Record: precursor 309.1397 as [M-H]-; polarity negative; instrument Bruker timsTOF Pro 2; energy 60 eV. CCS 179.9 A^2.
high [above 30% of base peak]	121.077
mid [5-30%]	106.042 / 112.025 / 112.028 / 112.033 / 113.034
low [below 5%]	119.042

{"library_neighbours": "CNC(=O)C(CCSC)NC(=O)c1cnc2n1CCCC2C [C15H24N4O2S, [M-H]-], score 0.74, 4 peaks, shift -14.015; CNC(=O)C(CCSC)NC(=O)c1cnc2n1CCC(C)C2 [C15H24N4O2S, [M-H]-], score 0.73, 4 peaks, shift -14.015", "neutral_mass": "310.1463", "candidate_formulas": "C11H23FN4O3S (-1.7 ppm), C14H22N4O2S (+2.0 ppm), C11H20F6N2O (-3.2 ppm), C11H20F2N4O4 (+5.5 ppm); 30 CHNOPSFCl formulas within 10 ppm", "formula": "C14H22N4O2S", "rdbe": "6", "groups": "amide, thioether, imidazole", "smiles": "CNC(=O)C(CCSC)NC(=O)c1cnc2n1CCCC2"}
